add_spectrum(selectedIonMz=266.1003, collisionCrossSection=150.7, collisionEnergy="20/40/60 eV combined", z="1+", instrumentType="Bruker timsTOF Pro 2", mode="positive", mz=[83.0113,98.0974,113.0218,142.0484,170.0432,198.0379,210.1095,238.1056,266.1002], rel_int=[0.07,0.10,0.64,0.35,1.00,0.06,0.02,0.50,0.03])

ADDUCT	[M+H-NH3]+
FORMULA	C11H17F3N2O3
SMILES	FC(F)(F)COCC(=O)N(CC(N)=O)C1CCCC1
